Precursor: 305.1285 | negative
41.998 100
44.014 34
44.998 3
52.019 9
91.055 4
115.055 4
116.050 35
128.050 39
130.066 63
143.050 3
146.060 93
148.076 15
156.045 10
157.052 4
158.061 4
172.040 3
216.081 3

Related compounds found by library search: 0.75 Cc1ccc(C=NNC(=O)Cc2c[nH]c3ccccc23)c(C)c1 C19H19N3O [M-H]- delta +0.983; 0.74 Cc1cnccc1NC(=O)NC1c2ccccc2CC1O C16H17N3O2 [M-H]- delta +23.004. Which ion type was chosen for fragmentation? [M-H]-. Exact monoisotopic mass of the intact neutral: 306.1368. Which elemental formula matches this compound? C19H18N2O2. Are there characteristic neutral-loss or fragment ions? 41.998 = cyanate. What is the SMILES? O=C(Cc1c[nH]c2ccccc12)NC1c2ccccc2CC1O. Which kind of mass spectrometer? Orbitrap ID-X. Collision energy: NCE 60.
